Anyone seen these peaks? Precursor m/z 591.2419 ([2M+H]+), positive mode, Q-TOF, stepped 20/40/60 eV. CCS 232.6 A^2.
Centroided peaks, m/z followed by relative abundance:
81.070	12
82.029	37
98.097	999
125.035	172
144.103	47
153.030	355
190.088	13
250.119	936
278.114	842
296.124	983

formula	C13H17N3O5
fragments	296.124 C13H18N3O5+; 250.119 C12H16N3O3+; 98.097 C6H12N+
smiles	O=C(Cn1ccc(=O)[nH]c1=O)NC1(C(=O)O)CCCCC1
